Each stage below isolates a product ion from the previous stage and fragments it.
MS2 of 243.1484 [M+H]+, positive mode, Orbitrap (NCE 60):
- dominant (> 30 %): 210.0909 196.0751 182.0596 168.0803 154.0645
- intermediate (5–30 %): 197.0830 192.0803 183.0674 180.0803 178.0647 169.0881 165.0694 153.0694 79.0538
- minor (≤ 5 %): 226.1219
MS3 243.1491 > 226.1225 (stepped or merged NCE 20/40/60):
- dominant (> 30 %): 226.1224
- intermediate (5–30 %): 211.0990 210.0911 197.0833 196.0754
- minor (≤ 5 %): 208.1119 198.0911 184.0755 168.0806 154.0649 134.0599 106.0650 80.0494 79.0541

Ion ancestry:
C15H19N2O+ -(H3N)-> C15H16NO+
1. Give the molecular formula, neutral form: C15H18N2O
2. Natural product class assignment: Alkaloids > Pseudoalkaloids > Terpenoid alkaloids
3. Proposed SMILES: CC=C1C2C=C(C)CC1(N)c1ccc(=O)[nH]c1C2
4. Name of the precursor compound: Huperzine A
